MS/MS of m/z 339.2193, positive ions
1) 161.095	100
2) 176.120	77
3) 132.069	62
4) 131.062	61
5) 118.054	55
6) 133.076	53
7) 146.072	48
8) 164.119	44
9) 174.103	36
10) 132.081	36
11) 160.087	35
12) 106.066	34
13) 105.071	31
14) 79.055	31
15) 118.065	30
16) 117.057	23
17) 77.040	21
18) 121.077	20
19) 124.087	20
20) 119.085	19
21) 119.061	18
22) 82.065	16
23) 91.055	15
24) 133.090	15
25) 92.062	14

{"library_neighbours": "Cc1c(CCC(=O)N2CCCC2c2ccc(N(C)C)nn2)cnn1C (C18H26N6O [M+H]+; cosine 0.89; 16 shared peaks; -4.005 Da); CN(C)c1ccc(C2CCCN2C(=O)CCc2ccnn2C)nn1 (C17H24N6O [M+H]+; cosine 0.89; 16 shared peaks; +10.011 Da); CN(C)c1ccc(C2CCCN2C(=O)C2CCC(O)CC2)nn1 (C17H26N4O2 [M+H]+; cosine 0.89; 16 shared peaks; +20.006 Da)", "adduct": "[M+H]+", "candidate_formulas": "C20H26N4O (+4.0 ppm), C15H32FN2O3P (-4.2 ppm), C16H32ClFN2O2 (-4.8 ppm), C10H24F2N10O (+5.2 ppm), C17H36ClO2P (-6.3 ppm); 23 CHNOPSFCl formulas within 10 ppm", "formula": "C20H26N4O", "precursor_ion": "C20H27N4O+", "fragments": "176.120 C10H14N3+, 161.095 C11H13O+, 132.069 C8H8N2+", "rdbe": "10", "groups": "amide; benzene ring; pyrrolidine", "smiles": "Cc1ccccc1CCC(=O)N1CCCC1c1ccc(N(C)C)nn1", "name": "1-{2-[6-(dimethylamino)pyridazin-3-yl]pyrrolidin-1-yl}-3-(2-methylphenyl)propan-1-one", "instrument": "Bruker timsTOF Pro 2", "collision_energy": "60 eV", "ccs": "178.1"}
